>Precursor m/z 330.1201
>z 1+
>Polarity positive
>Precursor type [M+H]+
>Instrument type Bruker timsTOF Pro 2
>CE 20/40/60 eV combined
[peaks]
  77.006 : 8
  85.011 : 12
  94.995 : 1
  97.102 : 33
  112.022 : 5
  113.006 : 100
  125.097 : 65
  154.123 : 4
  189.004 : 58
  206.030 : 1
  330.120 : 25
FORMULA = C15H23NO3S2
NAME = 2-cyclohexyl-N-{[5-(ethanesulfonyl)thiophen-2-yl]methyl}acetamide
SMILES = CCS(=O)(=O)c1ccc(CNC(=O)CC2CCCCC2)s1
